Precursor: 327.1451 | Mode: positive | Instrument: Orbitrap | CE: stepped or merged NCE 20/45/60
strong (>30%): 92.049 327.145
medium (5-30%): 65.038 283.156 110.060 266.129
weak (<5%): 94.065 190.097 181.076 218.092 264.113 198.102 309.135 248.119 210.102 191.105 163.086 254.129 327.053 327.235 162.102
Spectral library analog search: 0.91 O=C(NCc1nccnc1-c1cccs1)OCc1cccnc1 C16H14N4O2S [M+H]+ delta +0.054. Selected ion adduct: [M+H]+. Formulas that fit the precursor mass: C17H18N4O3 (-0.2 ppm), C13H23FO8 (+0.4 ppm), C16H26Cl2F2 (-0.4 ppm), C9H20ClFN8O2 (-1.1 ppm); 23 CHNOPSFCl formulas within 5 ppm. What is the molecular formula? C17H18N4O3. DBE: 11. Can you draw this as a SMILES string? C1CCC(=O)N1c1cc(CNC(=O)OCc2cccnc2)ccn1.
